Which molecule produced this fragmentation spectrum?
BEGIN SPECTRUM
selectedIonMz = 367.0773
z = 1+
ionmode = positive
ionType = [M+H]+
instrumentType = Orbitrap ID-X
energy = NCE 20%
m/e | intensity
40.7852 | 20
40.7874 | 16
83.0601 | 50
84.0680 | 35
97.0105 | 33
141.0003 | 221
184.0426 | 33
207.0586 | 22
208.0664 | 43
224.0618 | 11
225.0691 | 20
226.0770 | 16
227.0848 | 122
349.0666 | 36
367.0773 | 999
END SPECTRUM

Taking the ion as [M+H]+, the neutral mass is 367.0773 - 1.0073 = 366.0700 Da.
There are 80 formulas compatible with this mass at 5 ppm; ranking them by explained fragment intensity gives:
C11H19ClN6O2S2 +0.2 ppm, 95%
C10H19N6O3PS2 +0.7 ppm, 95%
C13H16F2N2O6S +0.8 ppm, 95%
C16H18N2O4S2 -2.1 ppm, 95%
C15H20ClFO5S -1.0 ppm, 76%
Tie-break: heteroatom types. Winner C16H18N2O4S2 (-2.1 ppm, RDBE 9); runner-up C11H19ClN6O2S2 needs more element kinds.
MS2 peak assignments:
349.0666 C16H17N2O3S2+, loss of water (H2O)
227.0848 C10H15N2O2S+, loss of C6H4O2S
208.0664 C10H12N2OS+, loss of C6H7O3S
184.0426 C8H10NO2S+, loss of C8H9NO2S
141.0003 C6H5O2S+, loss of C10H14N2O2S
97.0105 C5H5S+, loss of C11H14N2O4S
84.0680 C4H8N2+, loss of C12H11O4S2
83.0601 C4H7N2+, loss of C12H12O4S2
Verdict: O=C(O)c1sccc1CN1CCN(S(=O)(=O)c2ccccc2)CC1 (formula C16H18N2O4S2).
